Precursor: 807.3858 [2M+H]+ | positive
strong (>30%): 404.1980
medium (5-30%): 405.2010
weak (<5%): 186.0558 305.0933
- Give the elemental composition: C24H25N3O3
- Major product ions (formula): 404.1980 C24H26N3O3+
- Enter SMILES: c1(C(=O)Nc2ccc(C(=O)N3CCCCCC3)cc2)cc2ccccc2c(OC)n1
- MS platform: Bruker timsTOF Pro 2
- Collision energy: 40 eV
- Collision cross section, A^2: 286.6
